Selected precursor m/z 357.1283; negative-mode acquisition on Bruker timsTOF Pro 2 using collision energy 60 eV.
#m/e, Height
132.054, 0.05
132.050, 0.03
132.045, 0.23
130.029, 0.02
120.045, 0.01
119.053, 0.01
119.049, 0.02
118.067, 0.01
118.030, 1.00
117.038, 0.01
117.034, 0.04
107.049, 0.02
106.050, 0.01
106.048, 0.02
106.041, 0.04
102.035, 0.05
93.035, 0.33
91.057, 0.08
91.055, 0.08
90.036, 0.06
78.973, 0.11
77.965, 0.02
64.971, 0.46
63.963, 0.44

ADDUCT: [M-H]-
FORMULA: C19H22N2O3S
SMILES: Cc1ccccc1C(NS(=O)(=O)Cc1noc2ccccc12)C(C)C
